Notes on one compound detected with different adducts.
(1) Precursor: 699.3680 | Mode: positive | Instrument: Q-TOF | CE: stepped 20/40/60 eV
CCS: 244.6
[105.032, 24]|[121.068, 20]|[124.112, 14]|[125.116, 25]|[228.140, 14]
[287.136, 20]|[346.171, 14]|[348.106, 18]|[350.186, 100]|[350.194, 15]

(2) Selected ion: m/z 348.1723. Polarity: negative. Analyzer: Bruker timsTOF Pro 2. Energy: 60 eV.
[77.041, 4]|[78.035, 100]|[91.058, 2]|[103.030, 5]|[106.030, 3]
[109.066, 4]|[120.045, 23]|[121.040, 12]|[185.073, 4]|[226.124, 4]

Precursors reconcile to 349.1804 from 699.3680 as [2M+H]+, 349.1796 from 348.1723 as [M-H]-.
Question: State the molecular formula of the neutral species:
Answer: C21H23N3O2
Question: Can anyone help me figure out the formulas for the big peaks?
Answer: from the [2M+H]+ precursor, 350.186 C21H24N3O2+, 228.140 C15H18NO+, 124.112 C8H14N+, 105.032 C7H5O+
Question: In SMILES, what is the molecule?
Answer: O=C(NC12CCCC1N(C(=O)c1ccccc1)CCC2)c1cccnc1
